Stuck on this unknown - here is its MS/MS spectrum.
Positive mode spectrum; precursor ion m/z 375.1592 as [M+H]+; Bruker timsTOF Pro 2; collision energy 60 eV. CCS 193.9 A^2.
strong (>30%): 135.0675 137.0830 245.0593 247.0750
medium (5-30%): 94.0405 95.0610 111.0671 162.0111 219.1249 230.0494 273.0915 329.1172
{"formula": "C19H23ClN4O2", "smiles": "C1(c2cccc(Cl)c2)CN(c2nccc(NC3CCCOC3)n2)CCO1", "name": "2-[2-(3-chlorophenyl)morpholin-4-yl]-N-(oxan-3-yl)pyrimidin-4-amine"}
